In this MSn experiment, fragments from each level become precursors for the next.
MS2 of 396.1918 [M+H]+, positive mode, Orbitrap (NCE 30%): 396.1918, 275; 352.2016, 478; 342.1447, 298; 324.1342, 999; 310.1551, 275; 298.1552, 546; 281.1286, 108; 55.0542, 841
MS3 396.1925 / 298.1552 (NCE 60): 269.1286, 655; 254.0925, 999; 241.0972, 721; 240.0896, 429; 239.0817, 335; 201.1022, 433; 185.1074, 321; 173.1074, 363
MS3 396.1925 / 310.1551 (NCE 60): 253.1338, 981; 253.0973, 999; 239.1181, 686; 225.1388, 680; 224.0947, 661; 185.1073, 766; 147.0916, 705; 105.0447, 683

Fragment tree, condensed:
C22H26N3O4+, minus C5H6O2 gives C17H20N3O2+
C22H26N3O4+, minus C4H6O2 gives C18H20N3O2+
- State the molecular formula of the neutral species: C22H25N3O4
- Compound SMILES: c1(OCC2CC2)cccc(O)c1-c1cc(C2CCCNC2)c2c(n1)NC(=O)OC2
